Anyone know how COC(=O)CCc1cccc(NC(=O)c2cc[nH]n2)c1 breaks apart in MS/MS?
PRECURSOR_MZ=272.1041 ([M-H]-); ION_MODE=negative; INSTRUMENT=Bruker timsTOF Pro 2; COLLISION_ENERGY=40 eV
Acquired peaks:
**major, over 30%** 67.031 [C3H3N2-], 142.066, 146.061 [C9H8NO-], 172.040 [C10H6NO2-], 202.087
**moderate, 5 to 30%** 118.066 [C8H8N-], 128.050 [C9H6N-], 144.045 [C9H6NO-]
CCS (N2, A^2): 169.8
